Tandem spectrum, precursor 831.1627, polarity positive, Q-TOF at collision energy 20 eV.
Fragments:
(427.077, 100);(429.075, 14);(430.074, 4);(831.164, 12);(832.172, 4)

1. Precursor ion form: [2M+Na]+
2. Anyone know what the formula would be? C19H20N2O4S2
